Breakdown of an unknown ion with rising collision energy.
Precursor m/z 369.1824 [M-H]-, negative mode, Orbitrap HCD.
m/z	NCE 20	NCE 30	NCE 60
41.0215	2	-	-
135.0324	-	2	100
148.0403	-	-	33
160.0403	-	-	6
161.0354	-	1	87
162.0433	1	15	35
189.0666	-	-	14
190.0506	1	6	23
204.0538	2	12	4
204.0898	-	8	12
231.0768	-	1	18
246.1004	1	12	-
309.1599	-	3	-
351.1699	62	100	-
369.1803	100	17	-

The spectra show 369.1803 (C21H25N2O4-) as the strongest signal at low energy, with 135.0324 (C7H5NO2-) taking its place at high energy.
{"fragments": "351.1699 C21H23N2O3-; 246.1004 C13H14N2O3-; 231.0768 C12H11N2O3-; 204.0898 C11H12N2O2-; 204.0538 C10H8N2O3-; 190.0506 C10H8NO3-; 189.0666 C10H9N2O2-; 162.0433 C8H6N2O2-", "formula": "C21H26N2O4", "smiles": "Cc1ccccc1CC(C)(C)NCC(O)c1ccc(O)c2c1OCC(=O)N2"}
